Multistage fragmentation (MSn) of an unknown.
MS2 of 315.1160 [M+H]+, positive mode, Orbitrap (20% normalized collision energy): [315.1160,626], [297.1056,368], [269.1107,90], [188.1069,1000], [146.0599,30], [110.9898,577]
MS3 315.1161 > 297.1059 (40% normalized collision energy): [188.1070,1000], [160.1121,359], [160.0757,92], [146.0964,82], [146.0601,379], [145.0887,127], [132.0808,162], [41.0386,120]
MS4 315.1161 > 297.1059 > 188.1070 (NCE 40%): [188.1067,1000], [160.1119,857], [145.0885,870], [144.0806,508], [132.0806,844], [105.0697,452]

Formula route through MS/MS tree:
C17H19N2O2S+ -(H2O)-> C17H17N2OS+ -(C5H3NS)-> C12H14NO+
1. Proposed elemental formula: C17H18N2O2S
2. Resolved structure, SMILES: Cc1cc(C)cc(N2CCC(NC(=O)c3cccs3)C2=O)c1
